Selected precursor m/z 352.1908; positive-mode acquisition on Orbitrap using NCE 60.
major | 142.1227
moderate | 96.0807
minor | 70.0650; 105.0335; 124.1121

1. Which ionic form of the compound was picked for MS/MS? [M]+
2. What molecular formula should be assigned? C22H26NO3+
3. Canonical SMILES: C[N+]12CCC(CC1)C(OC(=O)C(O)(c1ccccc1)c1ccccc1)C2
